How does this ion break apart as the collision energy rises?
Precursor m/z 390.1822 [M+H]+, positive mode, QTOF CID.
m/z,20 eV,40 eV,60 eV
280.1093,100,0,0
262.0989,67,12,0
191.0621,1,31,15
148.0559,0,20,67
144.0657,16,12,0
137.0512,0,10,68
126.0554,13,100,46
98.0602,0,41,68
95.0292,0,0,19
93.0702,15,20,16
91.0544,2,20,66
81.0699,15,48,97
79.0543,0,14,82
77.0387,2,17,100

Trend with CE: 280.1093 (C13H15FN3O3+) dominant early, 77.0387 (C6H5+) dominant late.
Formula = C20H24FN3O4
Smiles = O=C(CCc1nc(-c2ccc(F)cc2)no1)N1CCOCCC12CCOCC2
